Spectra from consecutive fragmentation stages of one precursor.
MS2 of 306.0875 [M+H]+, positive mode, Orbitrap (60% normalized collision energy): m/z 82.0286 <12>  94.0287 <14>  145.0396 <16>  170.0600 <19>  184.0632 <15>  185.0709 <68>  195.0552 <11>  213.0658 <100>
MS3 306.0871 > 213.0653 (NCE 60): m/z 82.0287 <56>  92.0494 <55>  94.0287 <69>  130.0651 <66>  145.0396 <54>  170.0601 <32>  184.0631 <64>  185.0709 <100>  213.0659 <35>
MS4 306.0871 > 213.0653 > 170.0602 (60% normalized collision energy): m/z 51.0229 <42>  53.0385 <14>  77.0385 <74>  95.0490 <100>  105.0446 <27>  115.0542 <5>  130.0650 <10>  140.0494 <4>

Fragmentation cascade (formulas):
C17H12N3O3+ -(C5H3NO)-> C12H9N2O2+ -(CHNO)-> C11H8NO+
Give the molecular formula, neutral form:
C17H11N3O3
Tentative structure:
c1ccc(-c2nc3ccccc3c(=O)n2N=Cc2ccco2)o1
